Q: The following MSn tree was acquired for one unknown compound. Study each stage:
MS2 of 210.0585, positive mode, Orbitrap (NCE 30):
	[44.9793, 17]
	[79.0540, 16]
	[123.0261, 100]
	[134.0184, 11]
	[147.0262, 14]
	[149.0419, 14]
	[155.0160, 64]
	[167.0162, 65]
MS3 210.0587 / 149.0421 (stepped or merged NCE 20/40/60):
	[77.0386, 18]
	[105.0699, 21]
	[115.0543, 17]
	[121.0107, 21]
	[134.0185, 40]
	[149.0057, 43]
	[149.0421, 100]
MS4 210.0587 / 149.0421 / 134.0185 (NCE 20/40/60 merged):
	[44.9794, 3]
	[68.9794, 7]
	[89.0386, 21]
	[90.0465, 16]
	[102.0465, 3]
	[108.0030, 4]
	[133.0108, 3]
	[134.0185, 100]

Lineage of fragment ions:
C10H12NO2S+, minus CH3NO2 gives C9H9S+, minus CH3 gives C8H6S+
{"adduct": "[M+H]+", "formula": "C10H11NO2S", "smiles": "O=C(O)c1cc2c(s1)CN(C1CC1)C2"}
